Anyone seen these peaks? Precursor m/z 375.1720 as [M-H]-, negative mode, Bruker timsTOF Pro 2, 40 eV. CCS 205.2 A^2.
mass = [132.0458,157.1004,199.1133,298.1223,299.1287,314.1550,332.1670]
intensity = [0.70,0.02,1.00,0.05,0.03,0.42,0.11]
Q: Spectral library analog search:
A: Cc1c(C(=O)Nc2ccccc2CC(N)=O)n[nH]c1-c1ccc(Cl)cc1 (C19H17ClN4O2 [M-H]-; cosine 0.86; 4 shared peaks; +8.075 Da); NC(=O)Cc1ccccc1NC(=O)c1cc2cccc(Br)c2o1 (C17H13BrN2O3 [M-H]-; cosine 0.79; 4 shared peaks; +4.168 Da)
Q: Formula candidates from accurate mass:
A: C17H29ClF4O2 (+0.1 ppm), C23H24N2O3 (+1.6 ppm), C16H29FN4OS2 (+6.9 ppm), C13H27F3N4O3S (+9.8 ppm); 81 CHNOPSFCl formulas within 10 ppm
Q: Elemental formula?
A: C23H24N2O3
Q: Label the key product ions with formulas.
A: 314.1550 C22H20NO-; 199.1133 C14H15O-; 132.0458 C8H6NO-
Q: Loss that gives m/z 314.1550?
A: CH3NO2
Q: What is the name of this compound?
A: 5-(4-tert-butylphenyl)-N-[2-(carbamoylmethyl)phenyl]furan-2-carboxamide
Q: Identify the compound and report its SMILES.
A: CC(C)(C)c1ccc(-c2ccc(C(=O)Nc3ccccc3CC(N)=O)o2)cc1
